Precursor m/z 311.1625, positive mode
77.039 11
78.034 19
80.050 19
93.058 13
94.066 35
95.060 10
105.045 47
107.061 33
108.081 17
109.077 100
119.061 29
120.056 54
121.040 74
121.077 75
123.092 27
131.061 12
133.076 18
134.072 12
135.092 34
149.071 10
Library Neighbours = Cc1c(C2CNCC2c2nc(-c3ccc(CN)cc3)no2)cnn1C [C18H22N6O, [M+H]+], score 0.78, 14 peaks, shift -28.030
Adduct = [M+H]+
Neutral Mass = 310.1542
Candidate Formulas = C14H27ClO5 (+1.7 ppm), C18H21F3O (+2.5 ppm), C16H18N6O (+3.3 ppm), C8H19F5N6O (+3.8 ppm), C14H28Cl2N2O (-8.5 ppm); 32 CHNOPSFCl formulas within 10 ppm
Formula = C16H18N6O
Smiles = Cc1c(C2CNCC2c2nc(-c3ccncc3)no2)cnn1C
Instrument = Bruker timsTOF Pro 2
Collision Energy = 60 eV
Ccs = 183.1
